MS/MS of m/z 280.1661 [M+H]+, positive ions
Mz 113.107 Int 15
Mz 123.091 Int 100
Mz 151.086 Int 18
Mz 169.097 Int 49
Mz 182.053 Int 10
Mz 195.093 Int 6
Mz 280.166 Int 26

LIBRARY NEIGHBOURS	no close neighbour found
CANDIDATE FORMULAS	C14H21N3O3 (+1.9 ppm), C12H23F2N3S (+2.7 ppm), C12H26NO4P (-4.0 ppm), C9H22ClN7O (+5.0 ppm); 6 CHNOPSFCl formulas within 5 ppm
FORMULA	C14H21N3O3
FRAGMENTS	151.086 C8H11N2O+; 123.091 C7H11N2+
GROUPS	carboxylic acid, amide, pyrazole
SMILES	Cc1nn(C)c(C)c1CC(=O)N(CC(=O)O)CC1CC1
INSTRUMENT	Orbitrap ID-X
COLLISION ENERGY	NCE 30
